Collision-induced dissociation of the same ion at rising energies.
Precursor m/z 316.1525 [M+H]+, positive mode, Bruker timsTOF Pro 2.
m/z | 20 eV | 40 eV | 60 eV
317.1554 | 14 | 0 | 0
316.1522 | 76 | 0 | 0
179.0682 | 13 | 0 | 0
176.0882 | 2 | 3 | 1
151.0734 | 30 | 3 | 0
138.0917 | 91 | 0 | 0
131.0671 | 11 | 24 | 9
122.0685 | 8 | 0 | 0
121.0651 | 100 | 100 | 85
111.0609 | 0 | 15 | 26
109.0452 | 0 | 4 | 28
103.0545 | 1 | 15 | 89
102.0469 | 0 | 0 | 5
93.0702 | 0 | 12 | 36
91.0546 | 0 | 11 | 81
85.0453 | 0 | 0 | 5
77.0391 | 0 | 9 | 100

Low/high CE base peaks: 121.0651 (C8H9O+) / 77.0391 (C6H5+).
fragments: 179.0682 C8H10F3O+; 151.0734 C7H10F3+; 138.0917 C8H12NO+; 131.0671 C7H9F2+; 121.0651 C8H9O+; 111.0609 C7H8F+; 109.0452 C7H6F+; 103.0545 C8H7+
formula: C16H20F3NO2
smiles: O=C(NCCc1ccc(O)cc1)C1CCCCC1C(F)(F)F
name: N-[2-(4-hydroxyphenyl)ethyl]-2-(trifluoromethyl)cyclohexane-1-carboxamide
